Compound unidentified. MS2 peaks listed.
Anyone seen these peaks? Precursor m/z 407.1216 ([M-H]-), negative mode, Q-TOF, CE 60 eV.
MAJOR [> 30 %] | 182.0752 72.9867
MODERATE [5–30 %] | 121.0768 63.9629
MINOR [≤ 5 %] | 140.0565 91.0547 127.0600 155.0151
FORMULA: C18H24N4O3S2
SMILES: C1(c2nnc(NC(=O)NCCS(=O)(=O)Cc3ccccc3)s2)CCCCC1
